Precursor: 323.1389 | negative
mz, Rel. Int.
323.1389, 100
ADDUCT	[M-H]-
NEUTRAL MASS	324.1474
CANDIDATE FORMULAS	C14H29ClN2S2 (+0.3 ppm), C11H24N4O5S (-1.7 ppm), C12H25N2O6P (+3.6 ppm), C19H20N2O3 (-3.8 ppm); 22 CHNOPSFCl formulas within 5 ppm
FORMULA	C19H20N2O3
CLASS	Indolecarboxylic acids and derivatives
GROUPS	ester, ketone, tertiary amine, benzene ring, indole, piperidine
SMILES	O=C(OC1CC2CC3CC(C1)N2CC3=O)c1c[nH]c2ccccc12
NAME	dolasetron
INSTRUMENT	Orbitrap ID-X
COLLISION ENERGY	NCE 20
